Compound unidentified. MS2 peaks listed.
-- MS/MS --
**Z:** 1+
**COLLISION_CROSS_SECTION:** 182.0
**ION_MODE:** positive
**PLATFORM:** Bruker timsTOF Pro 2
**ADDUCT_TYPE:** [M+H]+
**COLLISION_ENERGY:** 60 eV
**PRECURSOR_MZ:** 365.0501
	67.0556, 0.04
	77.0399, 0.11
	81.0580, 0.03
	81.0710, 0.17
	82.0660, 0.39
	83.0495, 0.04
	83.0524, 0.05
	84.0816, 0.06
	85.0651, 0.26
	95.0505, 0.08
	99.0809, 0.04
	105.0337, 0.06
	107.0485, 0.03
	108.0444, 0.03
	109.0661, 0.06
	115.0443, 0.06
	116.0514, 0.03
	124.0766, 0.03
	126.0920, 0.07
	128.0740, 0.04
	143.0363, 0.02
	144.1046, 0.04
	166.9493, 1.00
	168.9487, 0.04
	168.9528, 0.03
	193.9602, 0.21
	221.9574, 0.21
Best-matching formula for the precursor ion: C16H18BrN2O3+
Which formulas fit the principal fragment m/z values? 221.9574 C9H5BrNO+, 193.9602 C8H5BrN+, 85.0651 C5H9O+, 82.0660 C5H8N+, 81.0710 C6H9+
Key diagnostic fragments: 84.0816 = tetrahydropyridinium (piperidine type), 77.0399 = phenyl
Neutral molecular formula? C16H17BrN2O3
Equivalents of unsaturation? 9
What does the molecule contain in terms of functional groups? carboxylic acid, amide, benzene ring, indole, piperidine, aryl bromide
Inferred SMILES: O=C(O)CC1CCN(C(=O)c2cc3cc(Br)ccc3[nH]2)CC1
